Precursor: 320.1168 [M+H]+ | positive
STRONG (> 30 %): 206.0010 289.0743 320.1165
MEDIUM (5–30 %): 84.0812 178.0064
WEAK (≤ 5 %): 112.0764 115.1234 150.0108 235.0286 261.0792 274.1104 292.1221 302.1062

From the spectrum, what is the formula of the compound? C16H18ClN3O2
Annotate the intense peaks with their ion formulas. 289.0743 C15H14ClN2O2+; 206.0010 C10H5ClNO2+; 84.0812 C5H10N+
What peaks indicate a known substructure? 84.0812 = tetrahydropyridinium (piperidine type)
Substructure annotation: amide, secondary amine, benzene ring, piperidine, aryl chloride
Connectivity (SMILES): CNC1CCCN(C(=O)c2conc2-c2ccc(Cl)cc2)C1
MS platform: Bruker timsTOF Pro 2
Which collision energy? 20 eV
CCS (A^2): 173.8
